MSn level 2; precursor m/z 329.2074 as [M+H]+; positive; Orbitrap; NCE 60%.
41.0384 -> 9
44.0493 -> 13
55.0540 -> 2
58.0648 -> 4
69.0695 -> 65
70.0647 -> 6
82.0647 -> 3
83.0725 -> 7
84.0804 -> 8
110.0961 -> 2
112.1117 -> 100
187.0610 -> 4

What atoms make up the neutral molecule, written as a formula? C17H24N6O. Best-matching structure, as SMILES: c1nn(-c2ccccc2)nc1NC(=O)N(C)C1CCN(C)CC1C.
